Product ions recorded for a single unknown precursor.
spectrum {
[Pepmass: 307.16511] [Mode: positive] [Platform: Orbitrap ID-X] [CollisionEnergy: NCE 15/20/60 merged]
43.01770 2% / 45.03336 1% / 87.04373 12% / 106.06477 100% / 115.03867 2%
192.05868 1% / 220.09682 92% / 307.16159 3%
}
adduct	[M+H]+
formula	C16H22N2O4
smiles	O=C(O)CCCC(=O)Nc1ccc(CN2CCOCC2)cc1
